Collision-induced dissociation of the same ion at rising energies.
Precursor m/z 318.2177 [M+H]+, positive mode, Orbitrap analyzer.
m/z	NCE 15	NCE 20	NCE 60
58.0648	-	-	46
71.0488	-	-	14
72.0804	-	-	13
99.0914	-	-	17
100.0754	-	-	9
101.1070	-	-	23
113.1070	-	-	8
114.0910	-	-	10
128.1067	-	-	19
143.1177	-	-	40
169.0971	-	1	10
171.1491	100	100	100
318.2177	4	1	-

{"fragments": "171.1491 C9H19N2O+, 143.1177 C7H15N2O+, 128.1067 C7H14NO+, 101.1070 C5H13N2+, 99.0914 C5H11N2+, 72.0804 C4H10N+, 71.0488 C4H7O+, 58.0648 C3H8N+", "formula": "C18H27N3O2", "smiles": "Cc1ccc(NC(=O)N2CCCN(C3CCOC3)CC2)cc1C"}
